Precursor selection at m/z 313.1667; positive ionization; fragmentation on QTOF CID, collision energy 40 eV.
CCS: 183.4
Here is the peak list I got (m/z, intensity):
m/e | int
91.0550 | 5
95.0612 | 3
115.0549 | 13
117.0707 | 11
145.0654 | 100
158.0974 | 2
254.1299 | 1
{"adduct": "[M+H]+", "neutral_mass": "312.1586", "precursor_ion": "C17H21N4O2+", "fragments": "145.0654 C10H9O+, 117.0707 C9H9+, 115.0549 C9H7+, 91.0550 C7H7+", "diagnostic_ions": "91.0550 = benzyl/tropylium", "formula": "C17H20N4O2", "smiles": "c1ccc(C2CC2)cc1C(=O)NC(Cc1c[nH]cn1)C(=O)NC"}
